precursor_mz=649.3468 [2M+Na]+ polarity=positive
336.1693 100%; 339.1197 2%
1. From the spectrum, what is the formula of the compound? C18H23N3O2
2. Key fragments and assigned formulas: 336.1693 C18H23N3NaO2+
3. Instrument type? Bruker timsTOF Pro 2
4. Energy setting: 20 eV
5. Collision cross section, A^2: 262.0
